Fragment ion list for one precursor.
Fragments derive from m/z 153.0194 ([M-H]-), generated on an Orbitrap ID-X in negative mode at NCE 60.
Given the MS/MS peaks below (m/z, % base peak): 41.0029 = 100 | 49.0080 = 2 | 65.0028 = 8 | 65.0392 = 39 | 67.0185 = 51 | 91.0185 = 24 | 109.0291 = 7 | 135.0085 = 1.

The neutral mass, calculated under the [M-H]- assumption, is 153.0194 + 1.0073 = 154.0267 Da.
2 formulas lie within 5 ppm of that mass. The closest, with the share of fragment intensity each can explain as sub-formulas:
C7H6O4 +0.4 ppm, 100%
C5H8F2OS +1.8 ppm, 82%
C5H8F2OS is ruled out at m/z 91.0185, a fragment that C7H6O4 explains as C6H3O-.
C7H6O4 (+0.4 ppm, RDBE 5) gives the best fit to the product ions.
Candidate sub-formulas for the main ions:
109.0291 C6H5O2-, loss of carbon dioxide (CO2)
91.0185 C6H3O-, loss of CH2O3
65.0392 C5H5-, loss of C2O4
Cleavage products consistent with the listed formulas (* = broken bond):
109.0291 *c1c(O)cccc1O
Solution: 2,6-DIHYDROXYBENZOIC ACID (C7H6O4), SMILES O=C(O)c1c(O)cccc1O.
Taxonomic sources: Olea europaea
